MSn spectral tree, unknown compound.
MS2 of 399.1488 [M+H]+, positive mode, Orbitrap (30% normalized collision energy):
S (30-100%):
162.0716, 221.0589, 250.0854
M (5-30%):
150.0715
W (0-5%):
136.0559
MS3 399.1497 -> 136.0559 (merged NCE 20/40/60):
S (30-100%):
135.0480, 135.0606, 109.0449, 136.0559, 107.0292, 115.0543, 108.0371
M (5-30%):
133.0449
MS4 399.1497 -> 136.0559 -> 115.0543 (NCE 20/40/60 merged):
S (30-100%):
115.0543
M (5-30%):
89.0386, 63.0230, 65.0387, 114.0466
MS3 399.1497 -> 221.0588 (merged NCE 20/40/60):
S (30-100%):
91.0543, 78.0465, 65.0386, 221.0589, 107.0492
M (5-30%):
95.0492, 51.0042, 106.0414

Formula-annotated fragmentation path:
C20H20F5N2O+ -(C12H13F4NO)-> C8H7FN+
C20H20F5N2O+ -(C10H11FN2)-> C10H9F4O+
formula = C20H19F5N2O
class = Organoheterocyclic compounds > Indoles and derivatives > Tryptamines and derivatives
smiles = Fc1ccc2c(CCNCc3cccc(OCC(F)(F)C(F)F)c3)c[nH]c2c1
name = Idalopirdine
